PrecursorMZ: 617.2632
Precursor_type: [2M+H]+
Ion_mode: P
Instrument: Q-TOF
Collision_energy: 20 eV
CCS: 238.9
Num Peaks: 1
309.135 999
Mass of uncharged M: 308.1273
Molecular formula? C17H16N4O2
Determine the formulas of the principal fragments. 309.135 C17H17N4O2+
